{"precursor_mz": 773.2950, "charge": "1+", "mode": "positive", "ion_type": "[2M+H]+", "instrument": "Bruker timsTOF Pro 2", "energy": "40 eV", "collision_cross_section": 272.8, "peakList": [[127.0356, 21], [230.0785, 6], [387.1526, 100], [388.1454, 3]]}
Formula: C21H20F2N2O3
Fragments: 127.0356 C7H5F2+
Rdbe: 12
Groups: amide, imide, benzene ring, aryl fluoride
Smiles: CCCCN1C(=O)c2ccc(C(=O)N(C)Cc3ccc(F)cc3F)cc2C1=O
